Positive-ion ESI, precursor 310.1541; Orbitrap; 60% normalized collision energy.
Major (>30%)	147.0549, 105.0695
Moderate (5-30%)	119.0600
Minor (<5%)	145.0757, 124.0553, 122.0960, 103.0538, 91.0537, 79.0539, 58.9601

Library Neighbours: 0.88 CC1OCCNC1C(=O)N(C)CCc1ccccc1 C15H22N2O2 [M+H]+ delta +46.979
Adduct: [M+H]+
Candidate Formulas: C11H16FN9O (+2.1 ppm), C10H20F5N3O2 (-2.4 ppm), C18H19N3O2 (-2.9 ppm), C12H24ClN3O4 (+4.2 ppm), C11H24N3O5P (+4.7 ppm); 14 CHNOPSFCl formulas within 5 ppm
Formula: C18H19N3O2
Fragments: 147.0549 C8H7N2O+; 119.0600 C7H7N2+; 105.0695 C8H9+
Smiles: O=C(CC1Nc2ccccc2NC1=O)NCCc1ccccc1
